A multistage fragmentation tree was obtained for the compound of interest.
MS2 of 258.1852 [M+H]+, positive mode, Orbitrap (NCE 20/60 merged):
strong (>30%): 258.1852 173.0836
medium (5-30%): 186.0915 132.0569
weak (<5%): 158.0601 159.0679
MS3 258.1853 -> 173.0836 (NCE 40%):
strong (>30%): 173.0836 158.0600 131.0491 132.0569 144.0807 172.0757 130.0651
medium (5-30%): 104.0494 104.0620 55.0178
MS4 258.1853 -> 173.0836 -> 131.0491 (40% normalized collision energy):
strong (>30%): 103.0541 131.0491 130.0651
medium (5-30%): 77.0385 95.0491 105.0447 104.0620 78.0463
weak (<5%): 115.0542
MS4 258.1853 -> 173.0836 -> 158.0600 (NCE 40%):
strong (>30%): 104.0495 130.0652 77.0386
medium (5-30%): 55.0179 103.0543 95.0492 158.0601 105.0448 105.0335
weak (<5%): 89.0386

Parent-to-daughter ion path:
C17H24NO+ -(C6H13)-> C11H11NO+ -(C2H4N)-> C9H7O+
C17H24NO+ -(C6H13)-> C11H11NO+ -(CH3)-> C10H8NO+
Formula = C17H23NO
Class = Organoheterocyclic compounds / Quinolines and derivatives
Smiles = CCCCCCCc1cc(=O)c2ccccc2n1C
Name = Schinifoline
Main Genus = Zanthoxylum
